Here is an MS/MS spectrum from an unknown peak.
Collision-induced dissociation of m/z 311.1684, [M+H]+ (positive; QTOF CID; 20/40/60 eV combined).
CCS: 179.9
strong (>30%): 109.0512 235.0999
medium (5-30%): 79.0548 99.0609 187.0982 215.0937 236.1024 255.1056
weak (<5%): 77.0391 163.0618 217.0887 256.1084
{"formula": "C15H20F2N4O", "smiles": "CC(C)(C)n1cc(C#N)c(NC(=O)C2CCC(F)(F)CC2)n1"}
